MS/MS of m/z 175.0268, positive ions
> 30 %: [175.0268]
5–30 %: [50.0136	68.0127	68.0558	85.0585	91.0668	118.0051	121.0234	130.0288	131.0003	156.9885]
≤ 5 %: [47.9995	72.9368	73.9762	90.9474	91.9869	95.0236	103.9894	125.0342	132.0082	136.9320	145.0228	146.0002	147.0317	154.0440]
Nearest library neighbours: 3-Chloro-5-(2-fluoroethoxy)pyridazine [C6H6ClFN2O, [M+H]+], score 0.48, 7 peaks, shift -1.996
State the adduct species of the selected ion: [M+H]+
Identify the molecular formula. C6H7ClN2O2
Major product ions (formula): 132.0082 C4H5ClN2O+, 131.0003 C4H4ClN2O+, 130.0288 C5H7ClN2+, 125.0342 C5H5N2O2+
Compound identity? 6-CHLORO-3,4-DIMETHOXYPYRIDAZINE
Report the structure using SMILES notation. COc1cc(Cl)nnc1OC
MS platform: Orbitrap ID-X
Energy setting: stepped or merged NCE 20/45/60
